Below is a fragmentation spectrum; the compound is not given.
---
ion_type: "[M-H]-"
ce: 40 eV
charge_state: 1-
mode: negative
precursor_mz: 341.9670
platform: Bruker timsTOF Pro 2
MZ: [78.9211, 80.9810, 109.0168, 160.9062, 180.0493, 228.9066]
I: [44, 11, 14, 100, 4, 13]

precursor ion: C10H9BrN5O2S-
formula: C10H10BrN5O2S
smiles: n1cn(CC(=O)NC)nc1NC(=O)c1ccc(Br)s1
name: 5-bromo-N-{1-[(methylcarbamoyl)methyl]-1H-1,2,4-triazol-3-yl}thiophene-2-carboxamide
